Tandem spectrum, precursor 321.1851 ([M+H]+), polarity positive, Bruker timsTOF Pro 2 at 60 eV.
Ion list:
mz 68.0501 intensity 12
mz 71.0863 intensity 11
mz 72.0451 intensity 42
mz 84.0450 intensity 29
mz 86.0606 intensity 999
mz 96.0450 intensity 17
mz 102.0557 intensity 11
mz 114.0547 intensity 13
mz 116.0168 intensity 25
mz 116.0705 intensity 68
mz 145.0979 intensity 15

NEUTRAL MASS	320.1770
PRECURSOR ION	C14H29N2O4S+
FORMULA	C14H28N2O4S
SMILES	CNC(=O)C1CN(S(=O)(=O)CC(C(C)C)C(C)C)CCO1
